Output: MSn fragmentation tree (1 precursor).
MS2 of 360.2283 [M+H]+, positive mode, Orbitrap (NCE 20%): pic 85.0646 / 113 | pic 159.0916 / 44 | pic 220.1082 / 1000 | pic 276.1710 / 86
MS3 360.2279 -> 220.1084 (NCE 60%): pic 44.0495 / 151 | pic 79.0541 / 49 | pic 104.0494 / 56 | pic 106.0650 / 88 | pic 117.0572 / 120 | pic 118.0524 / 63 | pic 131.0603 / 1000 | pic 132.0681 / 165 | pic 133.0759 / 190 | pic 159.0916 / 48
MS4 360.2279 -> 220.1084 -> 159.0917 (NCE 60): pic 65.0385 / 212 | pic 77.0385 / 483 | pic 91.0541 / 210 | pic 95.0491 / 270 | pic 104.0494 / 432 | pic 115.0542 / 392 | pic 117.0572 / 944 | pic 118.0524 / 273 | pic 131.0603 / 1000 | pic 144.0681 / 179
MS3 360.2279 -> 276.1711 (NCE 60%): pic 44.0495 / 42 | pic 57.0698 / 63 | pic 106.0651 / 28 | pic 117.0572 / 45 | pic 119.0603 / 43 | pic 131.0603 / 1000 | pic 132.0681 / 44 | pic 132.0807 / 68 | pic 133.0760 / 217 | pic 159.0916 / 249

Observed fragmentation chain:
C20H30N3O3+ -(C9H16O)-> C11H14N3O2+ -(CH3NO2)-> C10H11N2+
C20H30N3O3+ -(C5H8O)-> C15H22N3O2+
Question: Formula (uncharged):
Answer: C20H29N3O3
Question: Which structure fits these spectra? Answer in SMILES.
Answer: CC(Cc1cccc2c1cnn2C1CCCCO1)NC(=O)OC(C)(C)C
